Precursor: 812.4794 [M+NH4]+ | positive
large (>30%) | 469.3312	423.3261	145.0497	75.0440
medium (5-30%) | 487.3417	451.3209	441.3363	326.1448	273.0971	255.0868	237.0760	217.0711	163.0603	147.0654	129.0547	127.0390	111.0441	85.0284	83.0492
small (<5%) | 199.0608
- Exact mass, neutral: 794.4453
- Top-ranked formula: C42H66O14
- Fragment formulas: 469.3312 C30H45O4+, 423.3261 C29H43O2+, 145.0497 C6H9O4+, 129.0547 C6H9O3+, 75.0440 C3H7O2+
- Based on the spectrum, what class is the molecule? Lipids and lipid-like molecules > Prenol lipids > Terpene glycosides
- Predicted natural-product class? Terpenoids; Triterpenoids
- Notes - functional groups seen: carboxylic acid; alcohol; glycoside
- Deduced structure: CC1CCC2(C(=O)O)CCC3(C(=O)O)C(=CCC4C5(C)CCC(OC6OC(C)C(O)C(OC7OC(CO)C(O)C(O)C7O)C6O)C(C)(C)C5CCC43C)C2C1C
- Proposed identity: Quinovic acid glycoside 2
- Detected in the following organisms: Uncaria tomentosa
- Which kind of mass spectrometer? Orbitrap ID-X
- Which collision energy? 20% (normalized)
